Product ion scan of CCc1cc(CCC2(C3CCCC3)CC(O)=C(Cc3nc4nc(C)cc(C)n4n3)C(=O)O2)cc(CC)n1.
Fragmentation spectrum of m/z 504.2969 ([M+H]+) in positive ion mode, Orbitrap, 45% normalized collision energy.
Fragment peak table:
MAJOR, >30% | 162.128 203.093
MODERATE, 5-30% | 149.120 150.128 163.098 175.098 212.144 219.124 229.072 242.191 280.206 281.214 442.297
MINOR, <5% | 258.222 374.234 460.307
